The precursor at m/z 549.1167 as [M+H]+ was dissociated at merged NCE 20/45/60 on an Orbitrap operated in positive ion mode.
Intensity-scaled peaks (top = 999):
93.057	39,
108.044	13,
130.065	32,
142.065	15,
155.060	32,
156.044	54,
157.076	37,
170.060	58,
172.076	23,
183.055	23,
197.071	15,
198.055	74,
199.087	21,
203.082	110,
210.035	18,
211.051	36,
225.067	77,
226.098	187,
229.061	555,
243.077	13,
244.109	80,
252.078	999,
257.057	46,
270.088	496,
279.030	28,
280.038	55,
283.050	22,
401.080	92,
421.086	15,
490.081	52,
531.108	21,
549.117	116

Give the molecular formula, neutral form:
C23H16F8N4O3
Tentative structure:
CNC(=O)c1cc(Oc2ccc(NC(=O)Nc3cc(C(F)(C(F)(F)F)C(F)(F)F)ccc3F)cc2)ccn1
Molecule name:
APS6-45
